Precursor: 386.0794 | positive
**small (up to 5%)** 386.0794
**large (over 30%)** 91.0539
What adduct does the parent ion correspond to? [M+H]+. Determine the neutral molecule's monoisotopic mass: 385.0717. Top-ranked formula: C20H16ClNO5. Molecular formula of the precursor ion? C20H17ClNO5+. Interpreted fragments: 91.0539 C7H7+. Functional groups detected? amide, methoxy, benzene ring, aryl chloride. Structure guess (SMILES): COc1ccc(Cl)cc1NC(=O)c1cc(=O)c(OCc2ccccc2)co1. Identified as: 5-(benzyloxy)-N-(5-chloro-2-methoxyphenyl)-4-oxo-4H-pyran-2-carboxamide. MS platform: Orbitrap ID-X. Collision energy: 15% (normalized).
